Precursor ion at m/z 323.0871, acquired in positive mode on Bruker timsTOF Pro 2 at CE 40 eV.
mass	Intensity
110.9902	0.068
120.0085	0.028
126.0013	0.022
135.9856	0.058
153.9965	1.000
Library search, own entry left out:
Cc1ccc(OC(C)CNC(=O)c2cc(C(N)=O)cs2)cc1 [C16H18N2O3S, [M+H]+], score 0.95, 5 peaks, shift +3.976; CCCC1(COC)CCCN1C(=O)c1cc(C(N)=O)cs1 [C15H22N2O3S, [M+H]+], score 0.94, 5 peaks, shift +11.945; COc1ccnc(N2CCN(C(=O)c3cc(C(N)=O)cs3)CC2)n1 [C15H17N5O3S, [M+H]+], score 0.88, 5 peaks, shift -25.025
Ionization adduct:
[M+H]+
Q: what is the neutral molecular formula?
C15H15FN2O3S
Structure, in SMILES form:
NC(=O)c1csc(C(=O)NCC(C)Oc2ccc(F)cc2)c1
